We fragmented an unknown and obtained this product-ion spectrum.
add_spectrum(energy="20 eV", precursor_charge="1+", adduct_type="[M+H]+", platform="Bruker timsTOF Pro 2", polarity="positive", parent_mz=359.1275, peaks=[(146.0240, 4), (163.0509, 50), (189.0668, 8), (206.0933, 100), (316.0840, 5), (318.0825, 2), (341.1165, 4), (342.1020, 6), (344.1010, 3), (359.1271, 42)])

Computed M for [M+H]+: 359.1275 - 1.0073 = 358.1202
Mass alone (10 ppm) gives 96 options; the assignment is C18H19ClN4O2, error +1.6 ppm, RDBE 11.
Sub-formulas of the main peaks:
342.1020 C18H17ClN3O2+, loss of ammonia (H3N)
341.1165 C18H18ClN4O+, loss of water (H2O)
316.0840 C16H15ClN3O2+, loss of C2H5N
206.0933 C10H12N3O2+, loss of C8H8ClN
163.0509 C8H7N2O2+, loss of C10H13ClN2
146.0240 C8H4NO2+, loss of C10H16ClN3
Substructure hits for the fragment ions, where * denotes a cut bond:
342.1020 *C(=O)Nc1cccc(C(=O)N2CCNCC2c2cccc(Cl)c2)c1
206.0933 *CCN(*)C(=O)c1cccc(NC(N)=O)c1
163.0509 *C(=O)c1cccc(NC(N)=O)c1
146.0240 *C(=O)Nc1cccc(C(*)=O)c1
Structure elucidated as NC(=O)Nc1cccc(C(=O)N2CCNCC2c2cccc(Cl)c2)c1; its formula is C18H19ClN4O2.
